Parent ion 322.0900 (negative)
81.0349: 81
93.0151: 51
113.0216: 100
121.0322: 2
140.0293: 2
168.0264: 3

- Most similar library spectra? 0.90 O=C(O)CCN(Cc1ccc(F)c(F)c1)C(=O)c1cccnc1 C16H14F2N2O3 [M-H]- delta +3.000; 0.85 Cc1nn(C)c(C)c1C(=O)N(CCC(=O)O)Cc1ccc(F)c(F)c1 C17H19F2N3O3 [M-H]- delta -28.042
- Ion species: [M-H]-
- Neutral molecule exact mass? 323.0969
- Formula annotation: C16H15F2NO4
- For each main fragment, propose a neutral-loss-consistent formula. 168.0264 C8H4F2NO-, 113.0216 C6H3F2-, 93.0151 C6H2F-, 81.0349 C5H5O-
- SMILES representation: Cc1cc(C(=O)N(CCC(=O)O)Cc2ccc(F)c(F)c2)co1
- MS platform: Bruker timsTOF Pro 2
- Which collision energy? 60 eV
- CCS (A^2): 177.4
